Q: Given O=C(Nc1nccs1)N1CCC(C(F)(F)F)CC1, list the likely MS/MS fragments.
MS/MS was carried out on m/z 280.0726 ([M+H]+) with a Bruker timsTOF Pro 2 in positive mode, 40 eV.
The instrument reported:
77.021 (9) "C3H3F2+", 77.040 (5), 95.030 (3), 97.046 (51), 99.986 (4), 117.052 (40) "C6H7F2+", 118.048 (34) "C5H6F2N+", 126.997 (100) "C4H3N2OS+", 134.078 (2) "C6H10F2N+", 137.058 (9) "C6H8F3+", 138.053 (21) "C5H7F3N+", 154.084 (25) "C6H11F3N+", 160.058 (3) "C7H8F2NO+", 180.064 (31) "C7H9F3NO+"
